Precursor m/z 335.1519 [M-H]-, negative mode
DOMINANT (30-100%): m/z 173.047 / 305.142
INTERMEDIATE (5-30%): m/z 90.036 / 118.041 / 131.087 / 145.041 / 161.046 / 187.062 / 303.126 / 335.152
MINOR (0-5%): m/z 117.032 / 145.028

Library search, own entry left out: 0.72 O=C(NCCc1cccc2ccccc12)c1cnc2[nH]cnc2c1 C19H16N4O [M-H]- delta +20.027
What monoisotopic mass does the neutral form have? 336.1586
Formula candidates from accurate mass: C13H25ClF4N2O (+0.1 ppm), C19H20N4O2 (+1.6 ppm), C9H18F2N10O2 (+2.8 ppm), C9H21FN10OS (-3.8 ppm), C12H25FN6S2 (+7.6 ppm); 44 CHNOPSFCl formulas within 10 ppm
What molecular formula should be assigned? C19H20N4O2
Neutral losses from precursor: CH2O (formaldehyde) to 305.142
Rings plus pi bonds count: 12
Write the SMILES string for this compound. O=C(c1ccc2[nH]nnc2c1)N1CCCC(CO)(c2ccccc2)C1
MS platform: Bruker timsTOF Pro 2
Which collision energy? 40 eV
CCS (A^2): 187.5
